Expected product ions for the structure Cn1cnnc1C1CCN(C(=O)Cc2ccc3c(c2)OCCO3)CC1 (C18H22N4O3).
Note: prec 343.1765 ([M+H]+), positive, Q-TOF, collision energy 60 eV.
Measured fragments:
77.039 18 C6H5+
82.066 34 C5H8N+
84.056 17 C3H6N3+
91.055 10 C7H7+
93.070 8 C7H9+
105.034 14 C7H5O+
109.077 8 C6H9N2+
121.066 19 C8H9O+
123.045 37 C7H7O2+
131.050 7 C9H7O+
149.061 100 C9H9O2+
150.103 45 C8H12N3+
165.114 7 C8H13N4+
167.130 44 C8H15N4+
CCS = 173.6
